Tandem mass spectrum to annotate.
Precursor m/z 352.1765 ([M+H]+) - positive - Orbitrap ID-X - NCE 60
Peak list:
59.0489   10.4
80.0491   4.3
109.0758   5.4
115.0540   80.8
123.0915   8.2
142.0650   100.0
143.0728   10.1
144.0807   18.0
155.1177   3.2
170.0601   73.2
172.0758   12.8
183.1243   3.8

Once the [M+H]+ adduct is accounted for, M = 352.1765 - 1.0073 = 351.1692 Da.
Even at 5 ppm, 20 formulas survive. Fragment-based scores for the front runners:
C19H21N5O2 -0.9 ppm, 100%
C10H23FN9O2P -1.2 ppm, 76%
C14H22ClN9 +1.6 ppm, 95%
C16H22FN5O3 -4.1 ppm, 100%
Coverage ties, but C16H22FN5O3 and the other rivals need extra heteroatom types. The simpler C19H21N5O2 is right (-0.9 ppm; RDBE 12).
The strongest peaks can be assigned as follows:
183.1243 C8H15N4O+, loss of C11H7NO
172.0758 C11H10NO+, loss of C8H12N4O
170.0601 C11H8NO+, loss of C8H14N4O
144.0807 C10H10N+, loss of C9H12N4O2
143.0728 C10H9N+, loss of C9H13N4O2
142.0650 C10H8N+, loss of C9H14N4O2
59.0489 C3H7O+, loss of C16H15N5O
Explained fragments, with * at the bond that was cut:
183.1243 *N1CCc2c(nnn2CCOC)C1
172.0758 *C(=O)c1cnc2ccccc2c1C
170.0601 *C(=O)c1cnc2ccccc2c1C
144.0807 *c1cnc2ccccc2c1C
Match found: C19H21N5O2 / COCCn1nnc2c1CCN(C(=O)c1cnc3ccccc3c1C)C2
